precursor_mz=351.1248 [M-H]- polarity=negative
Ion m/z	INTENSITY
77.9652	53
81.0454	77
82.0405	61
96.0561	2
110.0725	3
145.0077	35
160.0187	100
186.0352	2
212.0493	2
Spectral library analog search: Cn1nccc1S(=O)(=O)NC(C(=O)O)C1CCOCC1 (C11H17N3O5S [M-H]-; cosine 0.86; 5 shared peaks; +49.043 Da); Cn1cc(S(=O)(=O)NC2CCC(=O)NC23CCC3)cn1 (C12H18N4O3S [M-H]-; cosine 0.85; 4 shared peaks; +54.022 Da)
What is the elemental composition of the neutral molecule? C14H20N6O3S
Top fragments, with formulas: 160.0187 C4H6N3O2S-, 145.0077 C4H5N2O2S-, 82.0405 C3H4N3-, 81.0454 C4H5N2-, 77.9652 NO2S-
Structure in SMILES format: CCn1nccc1N1CCCC(NS(=O)(=O)c2ccnn2C)C1=O
Instrument: Bruker timsTOF Pro 2
CE: 60 eV
CCS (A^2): 176.8
